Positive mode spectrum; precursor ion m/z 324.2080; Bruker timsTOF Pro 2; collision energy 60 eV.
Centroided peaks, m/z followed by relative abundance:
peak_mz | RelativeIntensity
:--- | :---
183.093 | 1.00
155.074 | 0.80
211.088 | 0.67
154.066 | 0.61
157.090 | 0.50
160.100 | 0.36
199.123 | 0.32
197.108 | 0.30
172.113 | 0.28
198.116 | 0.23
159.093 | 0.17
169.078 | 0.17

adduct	[M+H]+
formula	C20H25N3O
groups	amide, aniline nitrogen, benzene ring, pyridine, pyrrolidine
smiles	CN(C)c1ccc(-c2cncc(C(=O)N3CCC(C)(C)C3)c2)cc1
